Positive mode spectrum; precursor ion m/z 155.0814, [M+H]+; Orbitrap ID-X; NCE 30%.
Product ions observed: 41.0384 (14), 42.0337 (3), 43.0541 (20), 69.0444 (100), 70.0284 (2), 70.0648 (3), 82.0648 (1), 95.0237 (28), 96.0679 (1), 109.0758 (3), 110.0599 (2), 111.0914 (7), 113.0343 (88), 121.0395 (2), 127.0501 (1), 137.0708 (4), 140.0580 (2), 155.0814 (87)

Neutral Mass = 154.0742
Precursor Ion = C7H11N2O2+
Fragments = 137.0708 C7H9N2O+; 113.0343 C4H5N2O2+; 111.0914 C6H11N2+; 109.0758 C6H9N2+; 95.0237 C4H3N2O+; 69.0444 C3H5N2+; 43.0541 C3H7+; 41.0384 C3H5+
Neutral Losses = H2O (water) to 137.0708, C3H6 (propene) to 113.0343, CO2 (carbon dioxide) to 111.0914, CH2O2 (formic acid (or H2O + CO)) to 109.0758
Formula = C7H10N2O2
Rdbe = 4
Groups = carboxylic acid; pyrazole
Smiles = CC(C)c1[nH]ncc1C(=O)O
